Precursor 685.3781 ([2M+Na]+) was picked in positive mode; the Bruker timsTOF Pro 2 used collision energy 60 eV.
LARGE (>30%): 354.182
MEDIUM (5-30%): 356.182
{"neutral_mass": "331.1930", "formula": "C15H29N3O3S", "precursor_ion": "C30H58N6NaO6S2+", "fragments": "354.182 C15H29N3NaO3S+"}
